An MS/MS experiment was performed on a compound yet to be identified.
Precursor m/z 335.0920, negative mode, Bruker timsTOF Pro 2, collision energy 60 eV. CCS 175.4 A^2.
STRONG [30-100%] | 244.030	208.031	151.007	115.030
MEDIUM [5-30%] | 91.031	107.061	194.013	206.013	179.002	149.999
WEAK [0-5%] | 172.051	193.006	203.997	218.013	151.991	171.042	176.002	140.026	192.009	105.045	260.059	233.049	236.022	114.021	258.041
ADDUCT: [M-H]-
PRECURSOR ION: C15H16ClN4O3-
FORMULA: C15H17ClN4O3
RDBE: 9
GROUPS: amide; phenol; alcohol; aniline nitrogen; benzene ring; pyrrolidine; pyrimidine
SMILES: CNC(=O)CC1CN(c2nc(O)c3ccc(Cl)cc3n2)CC1O
